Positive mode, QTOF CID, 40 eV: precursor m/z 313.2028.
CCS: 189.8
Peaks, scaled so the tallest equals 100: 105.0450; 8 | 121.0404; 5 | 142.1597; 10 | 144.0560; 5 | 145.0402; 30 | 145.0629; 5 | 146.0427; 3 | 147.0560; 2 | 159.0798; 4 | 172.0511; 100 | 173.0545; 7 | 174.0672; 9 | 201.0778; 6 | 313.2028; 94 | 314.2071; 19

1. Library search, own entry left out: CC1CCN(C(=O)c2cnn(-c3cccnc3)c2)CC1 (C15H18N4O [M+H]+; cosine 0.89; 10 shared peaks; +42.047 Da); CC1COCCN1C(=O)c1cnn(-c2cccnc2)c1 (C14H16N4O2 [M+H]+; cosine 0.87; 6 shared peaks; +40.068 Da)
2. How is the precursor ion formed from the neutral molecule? [M+H]+
3. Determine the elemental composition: C18H24N4O
4. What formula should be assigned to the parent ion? C18H25N4O+
5. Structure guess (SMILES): CC(C)(C)C1CCCN(C(=O)c2cnn(-c3cccnc3)c2)C1
6. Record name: 3-[4-(3-tert-butylpiperidine-1-carbonyl)-1H-pyrazol-1-yl]pyridine
